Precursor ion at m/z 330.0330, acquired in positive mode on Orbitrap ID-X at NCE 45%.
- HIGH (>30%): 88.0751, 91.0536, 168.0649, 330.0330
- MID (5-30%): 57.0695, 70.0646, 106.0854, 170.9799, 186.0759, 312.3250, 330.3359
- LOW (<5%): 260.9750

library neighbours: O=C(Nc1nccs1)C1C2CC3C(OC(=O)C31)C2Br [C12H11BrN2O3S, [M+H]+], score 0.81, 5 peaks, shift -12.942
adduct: [M+H]+
formula: C13H16BrNO4
fragments: 168.0649 C8H10NO3+; 91.0536 C7H7+; 88.0751 C4H10NO+
smiles: C1C2C(Br)C3OC(=O)C(C13)C2C(=O)N1CCOCC1
name: 2-bromo-9-(4-morpholinylcarbonyl)-4-oxatricyclo[4.2.1.0~3,7~]nonan-5-one
